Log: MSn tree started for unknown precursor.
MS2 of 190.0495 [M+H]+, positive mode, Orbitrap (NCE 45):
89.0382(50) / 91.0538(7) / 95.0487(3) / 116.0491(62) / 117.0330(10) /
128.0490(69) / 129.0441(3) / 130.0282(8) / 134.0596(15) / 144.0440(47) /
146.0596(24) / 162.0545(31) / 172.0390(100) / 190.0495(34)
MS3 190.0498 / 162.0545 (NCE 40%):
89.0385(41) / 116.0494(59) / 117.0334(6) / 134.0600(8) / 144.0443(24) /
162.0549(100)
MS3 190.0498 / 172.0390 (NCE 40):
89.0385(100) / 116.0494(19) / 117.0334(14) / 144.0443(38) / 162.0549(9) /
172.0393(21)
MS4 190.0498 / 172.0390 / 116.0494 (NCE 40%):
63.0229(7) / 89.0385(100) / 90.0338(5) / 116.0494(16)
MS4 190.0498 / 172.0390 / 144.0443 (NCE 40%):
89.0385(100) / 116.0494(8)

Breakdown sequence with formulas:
C10H8NO3+, minus CO gives C9H8NO2+
C10H8NO3+, minus H2O gives C10H6NO2+, minus C2O2 gives C8H6N+
C10H8NO3+, minus H2O gives C10H6NO2+, minus CO gives C9H6NO+
- Which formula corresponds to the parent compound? C10H7NO3
- Assigned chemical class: Isoquinolines and derivatives
- Deduced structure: C(=O)(O)c1c[nH]c(=O)c2ccccc12
